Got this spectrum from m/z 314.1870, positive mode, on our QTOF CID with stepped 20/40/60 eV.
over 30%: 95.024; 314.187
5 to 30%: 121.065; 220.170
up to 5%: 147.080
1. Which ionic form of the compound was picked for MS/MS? [M+H]+
2. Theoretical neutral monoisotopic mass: 313.1790
3. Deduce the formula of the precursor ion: C18H24N3O2+
4. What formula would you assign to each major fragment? 220.170 C14H22NO+, 121.065 C8H9O+, 95.024 C4H3N2O+
5. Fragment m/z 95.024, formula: C4H3N2O+
6. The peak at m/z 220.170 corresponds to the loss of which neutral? C4H2N2O
7. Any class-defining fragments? 121.065 = methoxybenzyl
8. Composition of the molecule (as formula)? C18H23N3O2
9. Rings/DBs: 9
10. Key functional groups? amide; methoxy; benzene ring; piperidine; pyrazole
11. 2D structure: c1cc(OC)ccc1CCC1CCN(C(=O)c2cc[nH]n2)CC1
